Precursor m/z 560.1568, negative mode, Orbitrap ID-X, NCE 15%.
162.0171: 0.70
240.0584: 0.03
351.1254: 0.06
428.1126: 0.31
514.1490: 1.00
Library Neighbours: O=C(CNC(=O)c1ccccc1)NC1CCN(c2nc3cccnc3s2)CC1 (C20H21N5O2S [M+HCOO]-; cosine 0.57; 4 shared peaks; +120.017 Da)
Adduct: [M+HCOO]-
Neutral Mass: 515.1587
Formula: C27H25ClF3N3O2
Fragments: 514.1490 C27H24ClF3N3O2-; 351.1254 C21H20ClN2O-; 162.0171 C6H3F3NO-
Neutral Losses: CH2O2 (formic acid from the adduct) to 514.1490
Smiles: CC(NC(=O)C(C)(C)Oc1ccc(C(F)(F)F)cn1)C(Cc1ccc(Cl)cc1)c1cccc(C#N)c1
